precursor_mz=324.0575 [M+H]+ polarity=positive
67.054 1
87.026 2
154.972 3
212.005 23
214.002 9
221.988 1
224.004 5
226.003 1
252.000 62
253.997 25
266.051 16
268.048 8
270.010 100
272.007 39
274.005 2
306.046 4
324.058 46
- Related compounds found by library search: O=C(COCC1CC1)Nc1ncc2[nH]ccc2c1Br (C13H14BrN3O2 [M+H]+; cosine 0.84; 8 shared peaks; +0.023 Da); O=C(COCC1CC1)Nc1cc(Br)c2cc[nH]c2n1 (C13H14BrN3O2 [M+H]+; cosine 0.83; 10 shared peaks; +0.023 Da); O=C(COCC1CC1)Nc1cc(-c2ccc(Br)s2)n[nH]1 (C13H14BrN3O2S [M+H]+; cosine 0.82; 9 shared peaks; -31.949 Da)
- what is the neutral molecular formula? C14H14ClN3O2S
- Calculated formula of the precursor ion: C14H15ClN3O2S+
- Assign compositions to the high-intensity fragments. 306.046 C14H13ClN3OS+; 270.010 C10H9ClN3O2S+; 266.051 C12H13ClN3S+; 252.000 C10H7ClN3OS+; 224.004 C9H7ClN3S+; 212.005 C8H7ClN3S+
- Candidate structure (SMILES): O=C(COCC1CC1)Nc1nsc(-c2ccccc2Cl)n1
- Which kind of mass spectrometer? Bruker timsTOF Pro 2
- Energy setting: 20 eV
- Collision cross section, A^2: 172.5
